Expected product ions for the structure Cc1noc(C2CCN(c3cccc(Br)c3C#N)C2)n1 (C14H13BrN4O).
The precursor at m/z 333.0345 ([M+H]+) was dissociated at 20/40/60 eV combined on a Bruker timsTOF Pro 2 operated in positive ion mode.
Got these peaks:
125.0717 [32] (C6H9N2O+); 153.0580 [13] (C11H7N+); 168.0690 [18] (C11H8N2+)
206.9561 [19] (C8H4BrN2+); 231.9762 [31] (C11H7BrN+); 249.0029 [14] (C11H10BrN2+)
274.9819 [43] (C12H8BrN2O+); 333.0350 [100] (C14H14BrN4O+)
Collision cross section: 161.9
